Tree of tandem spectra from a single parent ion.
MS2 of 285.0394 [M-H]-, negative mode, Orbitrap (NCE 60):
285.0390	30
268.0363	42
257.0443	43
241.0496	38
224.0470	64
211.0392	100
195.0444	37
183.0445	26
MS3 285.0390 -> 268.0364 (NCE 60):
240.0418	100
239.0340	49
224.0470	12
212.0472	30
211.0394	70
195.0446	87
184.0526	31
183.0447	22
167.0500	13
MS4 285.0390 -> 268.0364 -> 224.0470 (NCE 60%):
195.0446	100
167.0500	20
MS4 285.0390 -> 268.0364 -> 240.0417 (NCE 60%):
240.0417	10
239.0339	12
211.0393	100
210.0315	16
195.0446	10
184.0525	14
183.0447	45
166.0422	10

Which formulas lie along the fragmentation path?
C15H9O6- -(HO)-> C15H8O5- -(CO2)-> C14H8O3-
C15H9O6- -(HO)-> C15H8O5- -(CO)-> C14H8O4-
What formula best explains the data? C15H10O6. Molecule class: Anthracenes / Anthraquinones. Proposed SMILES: O=C1c2cc(O)cc(O)c2C(=O)c2c(O)cc(CO)cc21. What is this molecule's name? Citreorosein.
